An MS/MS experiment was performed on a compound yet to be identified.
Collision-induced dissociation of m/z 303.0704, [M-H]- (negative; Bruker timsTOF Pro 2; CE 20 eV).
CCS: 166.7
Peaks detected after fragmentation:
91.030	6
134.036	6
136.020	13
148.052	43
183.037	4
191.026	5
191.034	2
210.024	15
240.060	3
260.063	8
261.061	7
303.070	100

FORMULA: C14H10F2N4O2
SMILES: O=C(Cn1nc2ccccn2c1=O)Nc1cc(F)ccc1F
